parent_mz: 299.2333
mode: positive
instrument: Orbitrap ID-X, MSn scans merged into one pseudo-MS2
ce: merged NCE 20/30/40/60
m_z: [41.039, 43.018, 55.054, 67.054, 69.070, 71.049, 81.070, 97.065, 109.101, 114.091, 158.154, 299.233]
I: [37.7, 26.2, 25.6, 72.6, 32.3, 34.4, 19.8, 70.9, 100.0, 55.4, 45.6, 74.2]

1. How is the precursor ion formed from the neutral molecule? [M+H]+
2. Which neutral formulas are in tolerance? C16H30N2O3 (+1.3 ppm)
3. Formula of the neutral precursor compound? C16H30N2O3
4. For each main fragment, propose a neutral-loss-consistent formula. 109.101 C8H13+; 97.065 C6H9O+; 67.054 C5H7+
5. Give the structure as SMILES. CCC1(CC)C(NC(=O)C(N)C2CCOCC2)CC1OC
